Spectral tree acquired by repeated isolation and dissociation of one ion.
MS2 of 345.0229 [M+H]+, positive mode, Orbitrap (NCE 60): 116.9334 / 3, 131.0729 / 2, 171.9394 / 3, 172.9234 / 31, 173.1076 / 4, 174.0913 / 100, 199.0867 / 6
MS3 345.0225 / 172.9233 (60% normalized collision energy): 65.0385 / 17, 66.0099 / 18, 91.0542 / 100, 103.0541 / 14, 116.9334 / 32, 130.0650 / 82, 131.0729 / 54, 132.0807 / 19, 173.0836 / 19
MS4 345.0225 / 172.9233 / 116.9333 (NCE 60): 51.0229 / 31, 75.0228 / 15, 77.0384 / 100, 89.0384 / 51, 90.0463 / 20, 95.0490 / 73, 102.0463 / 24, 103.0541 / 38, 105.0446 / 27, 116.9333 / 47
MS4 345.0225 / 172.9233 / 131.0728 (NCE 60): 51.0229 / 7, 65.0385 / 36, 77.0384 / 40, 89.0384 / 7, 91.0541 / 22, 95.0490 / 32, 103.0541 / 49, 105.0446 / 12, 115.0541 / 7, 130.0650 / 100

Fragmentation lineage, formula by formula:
C16H14BrN2O2+, minus C11H12N2 gives C5H2BrO2+, minus C2O2 gives C3H2Br+
Q: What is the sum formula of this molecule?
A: C16H13BrN2O2
Q: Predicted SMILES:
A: Cc1ccc2nc(C)cc(NC(=O)c3ccc(Br)o3)c2c1
Q: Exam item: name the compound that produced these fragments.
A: 5-bromo-N-(2,6-dimethylquinolin-4-yl)furan-2-carboxamide
